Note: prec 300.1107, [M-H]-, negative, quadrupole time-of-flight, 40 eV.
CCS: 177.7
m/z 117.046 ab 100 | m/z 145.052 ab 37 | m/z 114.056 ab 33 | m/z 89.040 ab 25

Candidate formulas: C14H15N5O3 (+1.6 ppm), C11H21F2NO4S (+6.8 ppm), C11H19N5O3S (-9.6 ppm); 33 CHNOPSFCl formulas within 10 ppm. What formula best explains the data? C14H15N5O3. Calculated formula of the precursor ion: C14H14N5O3-. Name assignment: (2R)-1-[2-(5-phenyl-2H-1,2,3,4-tetrazol-2-yl)acetyl]pyrrolidine-2-carboxylic acid. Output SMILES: O=C(O)C1CCCN1C(=O)Cn1nnc(-c2ccccc2)n1.
